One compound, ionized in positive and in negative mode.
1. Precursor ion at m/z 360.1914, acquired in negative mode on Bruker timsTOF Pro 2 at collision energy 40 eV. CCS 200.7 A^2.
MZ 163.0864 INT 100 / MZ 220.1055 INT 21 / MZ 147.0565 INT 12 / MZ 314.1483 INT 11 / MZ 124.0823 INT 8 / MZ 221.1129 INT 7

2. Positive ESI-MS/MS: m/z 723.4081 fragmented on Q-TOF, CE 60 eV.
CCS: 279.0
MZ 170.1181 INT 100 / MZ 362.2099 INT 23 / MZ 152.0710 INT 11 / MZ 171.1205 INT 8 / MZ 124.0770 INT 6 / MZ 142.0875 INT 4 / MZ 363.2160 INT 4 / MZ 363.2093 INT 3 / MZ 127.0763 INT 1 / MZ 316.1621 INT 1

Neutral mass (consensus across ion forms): 361.1987 from 360.1914 as [M-H]-; 361.2004 from 723.4081 as [2M+H]+
FORMULA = C19H27N3O4
FRAGMENTS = from the [M-H]- precursor, 314.1483 C17H20N3O3-; 163.0864 C9H11N2O-; 147.0565 C8H7N2O-
SMILES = CCOC(=O)C1CCCN(CC(=O)Nc2ccc(C(=O)N(C)C)cc2)C1
